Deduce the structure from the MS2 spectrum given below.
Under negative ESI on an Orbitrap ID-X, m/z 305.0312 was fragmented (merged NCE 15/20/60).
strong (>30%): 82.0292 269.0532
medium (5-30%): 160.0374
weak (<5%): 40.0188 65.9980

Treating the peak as [M+Cl]- leaves a neutral of 305.0312 - 34.9694 = 270.0618 Da.
Formula: C12H9F3N2O2, +0.7 ppm, RDBE 8 (one of 19 candidates at 5 ppm).
Fragment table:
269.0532 C12H8F3N2O2-, loss of hydrogen chloride (ClH)
160.0374 C7H5F3N-, loss of C5H4ClNO2
82.0292 C4H4NO-, loss of C8H5ClF3NO
65.9980 C3NO-, loss of C9H9ClF3NO
Observed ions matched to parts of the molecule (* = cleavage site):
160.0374 *Nc1ccc(C(F)(F)F)cc1
82.0292 *c1cnoc1C
65.9980 *c1cnoc1*
Predicted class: Anilides
Answer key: leflunomide (C12H9F3N2O2); SMILES Cc1oncc1C(=O)Nc1ccc(C(F)(F)F)cc1
